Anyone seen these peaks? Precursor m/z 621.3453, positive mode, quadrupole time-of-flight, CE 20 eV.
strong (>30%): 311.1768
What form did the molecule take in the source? [2M+H]+. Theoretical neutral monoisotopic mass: 310.1693. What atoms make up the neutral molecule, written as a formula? C16H23FN2O3. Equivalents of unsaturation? 6.
